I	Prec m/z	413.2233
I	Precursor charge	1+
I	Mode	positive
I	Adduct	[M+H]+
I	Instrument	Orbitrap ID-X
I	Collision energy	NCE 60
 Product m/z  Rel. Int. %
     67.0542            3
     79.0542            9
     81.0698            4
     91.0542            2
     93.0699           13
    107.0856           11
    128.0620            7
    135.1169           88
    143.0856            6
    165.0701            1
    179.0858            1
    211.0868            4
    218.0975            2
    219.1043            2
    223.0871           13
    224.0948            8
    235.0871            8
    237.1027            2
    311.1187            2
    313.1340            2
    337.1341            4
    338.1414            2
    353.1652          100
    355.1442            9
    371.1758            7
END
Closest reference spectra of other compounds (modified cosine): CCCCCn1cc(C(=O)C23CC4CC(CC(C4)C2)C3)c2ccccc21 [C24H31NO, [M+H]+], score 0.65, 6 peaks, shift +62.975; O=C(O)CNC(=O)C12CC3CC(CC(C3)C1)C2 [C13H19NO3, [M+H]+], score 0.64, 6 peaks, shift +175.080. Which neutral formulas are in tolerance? C16H30F6N2O3 (-0.1 ppm), C19H30ClFN6O (+1.6 ppm), C27H28N2O2 (+2.3 ppm); 44 CHNOPSFCl formulas within 5 ppm. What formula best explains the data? C27H28N2O2. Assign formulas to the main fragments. 353.1652 C24H21N2O+, 135.1169 C10H15+, 93.0699 C7H9+. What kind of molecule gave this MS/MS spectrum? Benzimidazoles / Phenylbenzimidazoles. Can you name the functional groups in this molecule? alcohol, benzene ring, imidazole. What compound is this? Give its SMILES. CC(C)Oc1ccc(-n2cnc3cc(C=Cc4ccc(C(C)(C)O)cc4)ccc32)cc1. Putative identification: (E)-LHF-535.
